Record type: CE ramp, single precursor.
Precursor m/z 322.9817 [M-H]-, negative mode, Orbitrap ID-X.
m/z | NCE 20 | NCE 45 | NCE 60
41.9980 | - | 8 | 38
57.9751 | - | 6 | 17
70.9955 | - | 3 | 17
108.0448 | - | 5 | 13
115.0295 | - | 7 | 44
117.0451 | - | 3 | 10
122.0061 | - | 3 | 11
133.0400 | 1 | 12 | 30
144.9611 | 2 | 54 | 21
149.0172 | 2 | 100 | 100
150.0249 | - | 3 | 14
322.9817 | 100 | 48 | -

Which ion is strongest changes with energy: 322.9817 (C14H9Cl2N2OS-) at the low end, 149.0172 (C7H5N2S-) at the high end.
formula: C14H10Cl2N2OS
smiles: Cc1sc(NC(=O)c2ccc(Cl)cc2Cl)c(C#N)c1C
